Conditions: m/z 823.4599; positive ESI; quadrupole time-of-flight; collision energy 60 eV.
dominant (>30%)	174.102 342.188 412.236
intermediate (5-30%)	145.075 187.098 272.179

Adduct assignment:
[2M+H]+
Q: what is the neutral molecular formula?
C22H29N5O3
What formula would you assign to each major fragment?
412.236 C22H30N5O3+; 174.102 C10H12N3+; 145.075 C9H9N2+
Moieties:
tertiary amine, pyridine, piperidine, imidazole
Report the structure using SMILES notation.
CCOC1(c2nc(C3CCCO3)no2)CCN(Cc2cn3cc(C)ccc3n2)CC1
